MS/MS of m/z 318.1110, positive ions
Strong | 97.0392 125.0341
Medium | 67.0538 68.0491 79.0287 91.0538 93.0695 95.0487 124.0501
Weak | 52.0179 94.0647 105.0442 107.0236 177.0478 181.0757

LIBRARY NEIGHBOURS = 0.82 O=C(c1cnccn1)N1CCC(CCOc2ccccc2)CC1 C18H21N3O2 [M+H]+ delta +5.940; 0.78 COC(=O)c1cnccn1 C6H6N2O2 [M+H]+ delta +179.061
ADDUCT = [M+H]+
CANDIDATE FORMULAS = C13H12FN7O2 (+0.2 ppm), C15H16ClN5O (-1.9 ppm), C10H16ClF4N5 (+2.2 ppm), C7H18Cl2FN9 (-2.8 ppm); 30 CHNOPSFCl formulas within 5 ppm
FORMULA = C15H16ClN5O
RDBE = 10
SMILES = C1C2CCC(CC1n1cc(Cl)cn1)N2C(=O)c1cnccn1
INSTRUMENT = Orbitrap ID-X
COLLISION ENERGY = NCE 60%
